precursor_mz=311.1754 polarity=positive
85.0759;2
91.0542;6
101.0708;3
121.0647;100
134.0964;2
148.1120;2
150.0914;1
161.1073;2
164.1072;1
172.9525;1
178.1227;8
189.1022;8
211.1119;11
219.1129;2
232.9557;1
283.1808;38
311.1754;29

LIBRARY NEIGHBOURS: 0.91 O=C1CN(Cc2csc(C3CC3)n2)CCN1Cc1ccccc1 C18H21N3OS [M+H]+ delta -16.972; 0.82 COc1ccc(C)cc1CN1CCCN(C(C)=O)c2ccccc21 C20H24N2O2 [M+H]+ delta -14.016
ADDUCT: [M+H]+
FORMULA: C19H22N2O2
NEUTRAL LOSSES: CO (carbon monoxide) to 283.1808
DIAGNOSTIC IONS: 91.0542 = benzyl/tropylium
GROUPS: lactam; methoxy; tertiary amine; benzene ring; piperazine
SMILES: COc1cccc(CN2CCN(Cc3ccccc3)C(=O)C2)c1
NAME: 1-Benzyl-4-[(3-methoxyphenyl)methyl]piperazin-2-one
INSTRUMENT: Orbitrap ID-X
COLLISION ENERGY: 20% (normalized)
